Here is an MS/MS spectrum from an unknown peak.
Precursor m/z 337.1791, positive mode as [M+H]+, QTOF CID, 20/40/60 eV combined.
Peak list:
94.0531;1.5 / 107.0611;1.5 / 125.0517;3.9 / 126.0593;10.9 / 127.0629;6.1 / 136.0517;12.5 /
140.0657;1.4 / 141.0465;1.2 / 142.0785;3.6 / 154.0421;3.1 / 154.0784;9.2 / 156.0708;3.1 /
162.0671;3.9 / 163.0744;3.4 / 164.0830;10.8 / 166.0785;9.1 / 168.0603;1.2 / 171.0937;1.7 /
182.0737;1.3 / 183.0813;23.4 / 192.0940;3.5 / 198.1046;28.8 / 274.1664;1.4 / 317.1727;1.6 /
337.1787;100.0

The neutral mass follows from [M+H]+ as 337.1791 - 1.0073 = 336.1718 Da.
The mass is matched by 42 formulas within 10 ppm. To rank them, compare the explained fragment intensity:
C15H21FN6O2 +2.4 ppm, 100%
C16H25N4O2P +0.9 ppm, 97%
C15H24N6OS -4.2 ppm, 94%
Fragment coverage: C15H21FN6O2 equals C16H25N4O2P. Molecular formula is C15H21FN6O2 (+2.4 ppm, RDBE 8).
Sub-formulas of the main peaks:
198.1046 C9H13FN3O+, loss of C6H9N3O
192.0940 C10H11FN3+, loss of C5H11N3O2
166.0785 C8H9FN3+, loss of C7H13N3O2
154.0784 C7H9FN3+, loss of C8H13N3O2
142.0785 C6H9FN3+, loss of C9H13N3O2
126.0593 C6H7FN2+, loss of C9H15N4O2
125.0517 C6H6FN2+, loss of C9H16N4O2
Cleaved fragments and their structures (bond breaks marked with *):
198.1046 *C(CN(*)c1ncnc(CC)c1F)OC
192.0940 *C1CC(*)N(c2ncnc(CC)c2F)C1
154.0784 *CN(*)c1ncnc(CC)c1F
142.0785 *N(*)c1ncnc(CC)c1F
Record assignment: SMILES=CCc1ncnc(N2CC(OC)CC2c2n[nH]c(=O)n2CC)c1F; formula=C15H21FN6O2
